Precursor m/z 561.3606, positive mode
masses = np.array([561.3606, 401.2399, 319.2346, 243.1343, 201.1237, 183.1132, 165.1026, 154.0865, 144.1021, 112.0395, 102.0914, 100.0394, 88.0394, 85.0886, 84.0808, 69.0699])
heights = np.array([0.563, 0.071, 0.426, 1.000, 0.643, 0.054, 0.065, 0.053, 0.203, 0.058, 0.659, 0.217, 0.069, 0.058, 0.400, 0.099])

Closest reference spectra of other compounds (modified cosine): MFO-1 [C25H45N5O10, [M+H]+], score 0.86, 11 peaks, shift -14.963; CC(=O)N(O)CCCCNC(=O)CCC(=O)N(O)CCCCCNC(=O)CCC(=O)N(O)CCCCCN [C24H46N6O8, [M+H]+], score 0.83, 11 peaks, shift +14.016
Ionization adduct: [M+H]+
Composition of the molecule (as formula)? C25H48N6O8
Any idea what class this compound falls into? Carboxylic acids and derivatives / Carboxylic acid derivatives
To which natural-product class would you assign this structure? Fatty acids / Fatty amides / N-acyl amines
2D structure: CC(=O)N(O)CCCCCNC(=O)CCC(=O)N(O)CCCCCNC(=O)CCC(=O)N(O)CCCCCN
Compound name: deferoxamine
Genus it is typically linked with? Streptomyces
Instrument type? Orbitrap ID-X
Energy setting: stepped or merged NCE 20/30/45/60
